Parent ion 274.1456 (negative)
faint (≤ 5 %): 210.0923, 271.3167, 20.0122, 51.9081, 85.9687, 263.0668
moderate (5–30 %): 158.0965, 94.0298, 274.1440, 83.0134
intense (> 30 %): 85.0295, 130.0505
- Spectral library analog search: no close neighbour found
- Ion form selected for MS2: [M-H]-
- Molecular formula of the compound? C16H21NO3
- Formula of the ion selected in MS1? C16H20NO3-
- Major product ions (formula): 158.0965 C11H12N-; 130.0505 C5H8NO3-; 94.0298 C5H4NO-; 85.0295 C4H5O2-; 83.0134 C4H3O2-
- Any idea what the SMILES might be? Cc1ccc2c(c1)C(NC(=O)C1(O)CCOC1)CCC2
- Instrument: Bruker timsTOF Pro 2
- Collision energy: 40 eV
